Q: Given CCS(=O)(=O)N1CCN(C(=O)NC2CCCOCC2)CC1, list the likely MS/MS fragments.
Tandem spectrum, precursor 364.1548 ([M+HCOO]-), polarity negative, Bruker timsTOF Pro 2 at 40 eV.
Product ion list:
85.077 15 C4H9N2-
108.012 11 C2H6NO2S-
149.035 3
149.038 18 C4H9N2O2S-
149.042 9
177.070 100 C6H13N2O2S-
Ion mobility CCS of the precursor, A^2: 185.2
